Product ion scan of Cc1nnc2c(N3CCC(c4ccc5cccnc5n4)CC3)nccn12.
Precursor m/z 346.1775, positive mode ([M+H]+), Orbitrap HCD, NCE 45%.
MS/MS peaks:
  197.1073:100 <C13H13N2+>
  171.0917:61 <C11H11N2+>
  135.0664:34 <C6H7N4+>
  212.1184:19 <C13H14N3+>
  346.1773:19 <C19H20N7+>
  183.0917:9 <C12H11N2+>
  303.1354:9 <C17H15N6+>
  169.0761:8 <C11H9N2+>
  131.0603:8 <C8H7N2+>
  216.1245:7 <C11H14N5+>
  195.0916:6 <C13H11N2+>
  132.0681:5
  215.1167:4 <C11H13N5+>
  162.0774:4 <C7H8N5+>
  173.0823:3 <C9H9N4+>
  109.0508:3
